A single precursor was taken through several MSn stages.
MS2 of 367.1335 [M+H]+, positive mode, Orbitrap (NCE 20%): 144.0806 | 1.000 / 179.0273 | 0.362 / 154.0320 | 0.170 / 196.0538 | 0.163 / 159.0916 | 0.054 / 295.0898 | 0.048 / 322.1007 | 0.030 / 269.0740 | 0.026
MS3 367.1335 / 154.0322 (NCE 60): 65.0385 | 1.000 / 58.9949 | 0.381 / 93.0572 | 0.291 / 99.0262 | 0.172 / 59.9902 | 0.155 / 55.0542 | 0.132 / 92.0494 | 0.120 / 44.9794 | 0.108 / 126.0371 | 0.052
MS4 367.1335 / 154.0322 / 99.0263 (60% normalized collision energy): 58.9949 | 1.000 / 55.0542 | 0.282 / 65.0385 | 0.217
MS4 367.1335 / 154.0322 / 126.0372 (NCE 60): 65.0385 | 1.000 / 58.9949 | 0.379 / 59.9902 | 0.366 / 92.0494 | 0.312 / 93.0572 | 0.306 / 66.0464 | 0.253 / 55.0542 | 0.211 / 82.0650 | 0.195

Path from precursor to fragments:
C18H19N6OS+, minus C11H11N5 gives C7H8NOS+, minus C2HNO gives C5H7S+
C18H19N6OS+, minus C11H11N5 gives C7H8NOS+, minus CO gives C6H8NS+
- Predicted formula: C18H18N6OS
- Ontology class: Indoles and derivatives / Indoles
- What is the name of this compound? N-[2-(1H-indol-3-yl)ethyl]-4,5-dimethyl-2-(1H-tetrazol-1-yl)thiophene-3-carboxamide
- Translate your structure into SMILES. Cc1sc(-n2cnnn2)c(C(=O)NCCc2c[nH]c3ccccc23)c1C
